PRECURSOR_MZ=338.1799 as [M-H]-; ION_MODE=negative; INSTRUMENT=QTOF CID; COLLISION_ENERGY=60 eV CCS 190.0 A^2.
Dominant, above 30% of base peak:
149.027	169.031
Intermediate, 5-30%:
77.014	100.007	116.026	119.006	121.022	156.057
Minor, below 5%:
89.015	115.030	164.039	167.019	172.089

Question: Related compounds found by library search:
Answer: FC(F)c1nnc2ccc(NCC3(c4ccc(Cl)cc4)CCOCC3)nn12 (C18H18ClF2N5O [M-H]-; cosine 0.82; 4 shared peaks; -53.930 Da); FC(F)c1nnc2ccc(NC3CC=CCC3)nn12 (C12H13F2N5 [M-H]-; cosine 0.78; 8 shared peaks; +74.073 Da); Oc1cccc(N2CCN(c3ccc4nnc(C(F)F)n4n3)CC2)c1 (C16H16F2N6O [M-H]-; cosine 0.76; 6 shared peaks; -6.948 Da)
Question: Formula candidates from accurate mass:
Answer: C16H23F2N5O (+0.3 ppm), C11H29N7OS2 (-1.0 ppm), C18H27ClFN3 (-1.7 ppm), C15H30FNO4S (-2.3 ppm), C10H26ClN9O2 (-7.7 ppm); 27 CHNOPSFCl formulas within 10 ppm
Question: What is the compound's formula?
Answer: C16H23F2N5O
Question: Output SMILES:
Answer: CCC1(CC)C(Nc2ccc3nnc(C(F)F)n3n2)C(C)C1OC
Question: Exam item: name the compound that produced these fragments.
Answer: N-(2,2-diethyl-3-methoxy-4-methylcyclobutyl)-3-(difluoromethyl)-[1,2,4]triazolo[4,3-b]pyridazin-6-amine
